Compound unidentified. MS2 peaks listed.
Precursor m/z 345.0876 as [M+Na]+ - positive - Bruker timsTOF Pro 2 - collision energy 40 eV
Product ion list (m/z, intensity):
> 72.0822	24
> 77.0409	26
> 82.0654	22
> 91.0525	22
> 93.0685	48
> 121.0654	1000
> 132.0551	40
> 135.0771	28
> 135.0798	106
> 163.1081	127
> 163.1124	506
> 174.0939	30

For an [M+Na]+ ion, the uncharged species has mass 345.0876 - 22.9892 = 322.0984 Da.
Taking C15H18N2O4S from the 70 candidates at 10 ppm (-1.1 ppm error, RDBE 8).
Fragment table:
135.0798 C9H11O+, loss of C6H7N2NaO3S
132.0551 C7H9NaO+, loss of C8H9N2O3S
121.0654 C8H9O+, loss of C7H9N2NaO3S
Possible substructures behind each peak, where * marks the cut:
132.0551 *C(*)c1ccc(CC)o1
121.0654 *CC(*)c1ccc(CC)o1
The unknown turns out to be N2-[1-(5-ethylfuran-2-yl)-2-methoxyethyl]thiophene-2,4-dicarboxamide; its formula is C15H18N2O4S and its SMILES is CCc1ccc(C(COC)NC(=O)c2cc(C(N)=O)cs2)o1.
